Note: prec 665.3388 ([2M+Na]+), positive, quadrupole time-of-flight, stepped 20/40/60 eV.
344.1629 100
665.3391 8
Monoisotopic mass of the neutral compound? 321.1740. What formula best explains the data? C18H24FNO3. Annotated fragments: 344.1629 C18H24FNNaO3+.
